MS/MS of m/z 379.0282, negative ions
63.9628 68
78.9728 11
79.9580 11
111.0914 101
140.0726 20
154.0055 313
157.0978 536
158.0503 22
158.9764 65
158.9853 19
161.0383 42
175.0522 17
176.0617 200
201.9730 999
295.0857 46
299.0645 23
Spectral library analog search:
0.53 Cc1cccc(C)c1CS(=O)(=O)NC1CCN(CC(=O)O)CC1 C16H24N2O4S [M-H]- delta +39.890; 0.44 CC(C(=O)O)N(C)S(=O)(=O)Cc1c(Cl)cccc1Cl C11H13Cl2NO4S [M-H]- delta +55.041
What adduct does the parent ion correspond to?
[M-H]-
How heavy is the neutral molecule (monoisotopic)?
380.0364
Candidate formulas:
C14H18Cl2N2O4S (-2.5 ppm), C12H8F4N4O6 (-6.6 ppm), C10H15F3N2O6S2 (+8.2 ppm), C15H9F5O6 (+9.3 ppm); 201 CHNOPSFCl formulas within 10 ppm
What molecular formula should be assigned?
C14H18Cl2N2O4S
Precursor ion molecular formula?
C14H17Cl2N2O4S-
Fragment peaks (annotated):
201.9730 C7H5ClNO2S-, 161.0383 C5H9N2O2S-, 157.0978 C7H13N2O2-, 111.0914 C6H11N2-, 63.9628 O2S-
Propose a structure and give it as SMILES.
O=C(O)CN1CCC(NS(=O)(=O)Cc2c(Cl)cccc2Cl)CC1
Name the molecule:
2-{4-[(2,6-dichlorophenyl)methanesulfonamido]piperidin-1-yl}acetic acid
MS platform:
Bruker timsTOF Pro 2
Collision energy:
40 eV
CCS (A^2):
179.8
